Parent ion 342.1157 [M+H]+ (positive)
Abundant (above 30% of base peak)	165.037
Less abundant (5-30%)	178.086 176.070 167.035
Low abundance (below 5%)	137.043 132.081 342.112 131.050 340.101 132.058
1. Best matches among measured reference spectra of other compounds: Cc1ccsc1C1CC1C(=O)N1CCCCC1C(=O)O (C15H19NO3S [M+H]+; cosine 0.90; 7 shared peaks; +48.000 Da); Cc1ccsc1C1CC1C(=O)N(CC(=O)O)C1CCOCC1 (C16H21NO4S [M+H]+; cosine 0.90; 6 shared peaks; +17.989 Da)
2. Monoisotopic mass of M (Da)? 341.1086
3. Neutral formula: C19H19NO3S
4. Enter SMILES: Cc1ccsc1C1CC1C(=O)N1Cc2ccccc2CC1C(=O)O
5. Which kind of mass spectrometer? Bruker timsTOF Pro 2
6. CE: 20 eV
7. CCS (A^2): 177.2
